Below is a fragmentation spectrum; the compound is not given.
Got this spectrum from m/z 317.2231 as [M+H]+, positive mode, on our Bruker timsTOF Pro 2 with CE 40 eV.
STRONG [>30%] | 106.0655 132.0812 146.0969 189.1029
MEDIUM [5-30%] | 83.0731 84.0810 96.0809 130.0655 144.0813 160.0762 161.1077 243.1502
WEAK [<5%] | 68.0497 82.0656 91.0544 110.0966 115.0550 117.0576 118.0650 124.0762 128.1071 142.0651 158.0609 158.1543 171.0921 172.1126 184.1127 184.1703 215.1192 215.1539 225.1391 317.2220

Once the [M+H]+ adduct is accounted for, M = 317.2231 - 1.0073 = 316.2158 Da.
Against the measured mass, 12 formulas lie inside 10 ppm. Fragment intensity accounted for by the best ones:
C19H28N2O2 +2.4 ppm, 98%
C14H29ClN6 +5.1 ppm, 32%
C12H25FN8O +7.2 ppm, 40%
C14H26F2N6 -9.1 ppm, 33%
Given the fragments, C19H28N2O2 is the most plausible formula (+2.4 ppm; RDBE 7).
Explaining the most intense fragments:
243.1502 C15H19N2O+, loss of C4H10O
189.1029 C11H13N2O+, loss of C8H16O
146.0969 C10H12N+, loss of C9H17NO2
144.0813 C10H10N+, loss of C9H19NO2
132.0812 C9H10N+, loss of C10H19NO2
106.0655 C7H8N+, loss of C12H21NO2
84.0810 C5H10N+, loss of C14H19NO2; tetrahydropyridinium (piperidine type)
Candidate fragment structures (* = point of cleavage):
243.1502 *C1CCN(C2CCc3ccccc3NC2=O)CC1
106.0655 *Cc1ccccc1N*
84.0810 *C1CCN(*)CC1
Answer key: 3-[4-(2-methylpropoxy)piperidin-1-yl]-2,3,4,5-tetrahydro-1H-1-benzazepin-2-one (C19H28N2O2); SMILES CC(C)COC1CCN(C2CCc3ccccc3NC2=O)CC1
Exact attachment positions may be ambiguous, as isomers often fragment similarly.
